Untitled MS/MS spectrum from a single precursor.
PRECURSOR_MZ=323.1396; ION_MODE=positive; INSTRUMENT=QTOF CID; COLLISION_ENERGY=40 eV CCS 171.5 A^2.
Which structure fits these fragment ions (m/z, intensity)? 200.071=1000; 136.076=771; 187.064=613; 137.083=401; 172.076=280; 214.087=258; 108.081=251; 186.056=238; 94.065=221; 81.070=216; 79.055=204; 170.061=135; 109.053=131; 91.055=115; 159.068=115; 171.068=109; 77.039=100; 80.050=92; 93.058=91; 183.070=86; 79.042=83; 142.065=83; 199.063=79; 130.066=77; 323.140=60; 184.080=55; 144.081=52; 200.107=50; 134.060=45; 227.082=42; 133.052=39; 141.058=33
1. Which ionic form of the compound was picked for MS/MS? [M+H]+
2. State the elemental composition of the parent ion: C19H19N2O3+
3. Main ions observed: 214.087 C13H12NO2+, 200.071 C12H10NO2+, 187.064 C11H9NO2+, 186.056 C11H8NO2+, 172.076 C11H10NO+, 137.083 C8H11NO+, 136.076 C8H10NO+, 108.081 C7H10N+
4. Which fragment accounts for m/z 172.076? C11H10NO+
5. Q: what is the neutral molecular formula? C19H18N2O3
6. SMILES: c1ccc(Oc2cccnc2)cc1OCc1noc2c1CCCC2
7. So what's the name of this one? 3-{[3-(pyridin-3-yloxy)phenoxy]methyl}-4,5,6,7-tetrahydro-1,2-benzoxazole
